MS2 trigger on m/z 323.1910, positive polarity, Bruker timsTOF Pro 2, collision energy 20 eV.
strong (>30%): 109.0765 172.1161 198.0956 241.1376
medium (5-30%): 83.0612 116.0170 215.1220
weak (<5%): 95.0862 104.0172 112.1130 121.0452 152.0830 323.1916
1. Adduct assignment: [M+H]+
2. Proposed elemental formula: C16H26N4OS
3. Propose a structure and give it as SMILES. CC(NC(=O)N1CCSC2(CCCCC2)C1)c1cnn(C)c1
